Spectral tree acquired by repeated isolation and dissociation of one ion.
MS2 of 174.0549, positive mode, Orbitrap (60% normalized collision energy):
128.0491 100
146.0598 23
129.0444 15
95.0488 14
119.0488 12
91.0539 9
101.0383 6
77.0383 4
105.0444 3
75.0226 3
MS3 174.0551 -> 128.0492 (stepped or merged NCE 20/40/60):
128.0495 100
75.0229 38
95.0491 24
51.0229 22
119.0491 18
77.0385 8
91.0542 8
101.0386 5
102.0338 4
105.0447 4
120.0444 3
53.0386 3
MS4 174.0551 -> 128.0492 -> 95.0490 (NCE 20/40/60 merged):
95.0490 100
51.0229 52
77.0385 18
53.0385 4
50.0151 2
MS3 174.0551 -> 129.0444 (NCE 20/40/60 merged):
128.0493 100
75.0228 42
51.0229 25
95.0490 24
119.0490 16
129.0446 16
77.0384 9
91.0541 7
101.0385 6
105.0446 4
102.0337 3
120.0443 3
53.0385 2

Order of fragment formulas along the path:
C10H8NO2+ -(CH2O2)-> C9H6N+
Precursor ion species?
[M+H]+
What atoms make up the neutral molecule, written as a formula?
C10H7NO2
Structure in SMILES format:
c1cc2ccccc2c(C(=O)O)n1
Best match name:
Isoquinoline-1-carboxylic acid
